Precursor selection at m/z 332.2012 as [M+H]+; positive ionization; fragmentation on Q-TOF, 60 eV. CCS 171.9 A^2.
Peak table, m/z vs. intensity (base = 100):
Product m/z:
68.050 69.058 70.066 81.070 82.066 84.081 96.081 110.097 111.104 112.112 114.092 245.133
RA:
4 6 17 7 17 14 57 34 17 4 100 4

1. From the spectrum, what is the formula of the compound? C15H29N3O3S
2. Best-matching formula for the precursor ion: C15H30N3O3S+
3. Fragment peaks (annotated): 114.092 C6H12NO+, 110.097 C7H12N+, 96.081 C6H10N+
4. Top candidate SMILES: O=S(=O)(C1CCN(CCN2CCOCC2)CC1)N1CCCC1
